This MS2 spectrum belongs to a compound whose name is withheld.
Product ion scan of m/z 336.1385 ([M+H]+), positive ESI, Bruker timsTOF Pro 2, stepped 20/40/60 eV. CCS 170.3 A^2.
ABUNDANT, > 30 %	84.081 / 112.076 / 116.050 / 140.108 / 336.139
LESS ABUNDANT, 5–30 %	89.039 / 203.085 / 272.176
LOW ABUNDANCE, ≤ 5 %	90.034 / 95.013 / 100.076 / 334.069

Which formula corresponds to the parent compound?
C16H21N3O3S
Structural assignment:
N#Cc1cccc(CS(=O)(=O)NCCCN2CCCCC2=O)c1
